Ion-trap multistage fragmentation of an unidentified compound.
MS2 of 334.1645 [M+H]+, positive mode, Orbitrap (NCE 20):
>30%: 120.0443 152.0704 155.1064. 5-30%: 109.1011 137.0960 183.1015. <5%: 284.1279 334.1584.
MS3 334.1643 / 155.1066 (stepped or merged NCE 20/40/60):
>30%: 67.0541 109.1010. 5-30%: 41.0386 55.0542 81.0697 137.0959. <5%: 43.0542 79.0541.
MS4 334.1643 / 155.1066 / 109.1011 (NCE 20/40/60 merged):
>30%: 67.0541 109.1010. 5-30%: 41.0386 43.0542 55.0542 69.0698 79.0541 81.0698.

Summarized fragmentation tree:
C18H24NO5+, minus C9H9NO3 gives C9H15O2+, minus CH2O2 gives C8H13+
- Predicted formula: C18H23NO5
- Report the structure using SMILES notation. COC(=O)c1ccccc1NC(=O)C1CCC(C)(C(=O)O)C1(C)C
